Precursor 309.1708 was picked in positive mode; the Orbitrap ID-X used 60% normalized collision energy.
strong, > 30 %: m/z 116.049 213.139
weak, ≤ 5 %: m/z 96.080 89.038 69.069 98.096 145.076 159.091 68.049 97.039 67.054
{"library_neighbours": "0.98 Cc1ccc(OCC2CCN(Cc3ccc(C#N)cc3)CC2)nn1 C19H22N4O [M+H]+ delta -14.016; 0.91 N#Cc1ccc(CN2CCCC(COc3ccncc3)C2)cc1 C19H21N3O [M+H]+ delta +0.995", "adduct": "[M+H]+", "formula": "C18H20N4O", "fragments": "213.139 C14H17N2+, 116.049 C8H6N+, 96.080 C6H10N+", "rdbe": "11", "smiles": "N#Cc1cccc(CN2CCC(COc3ncccn3)CC2)c1"}
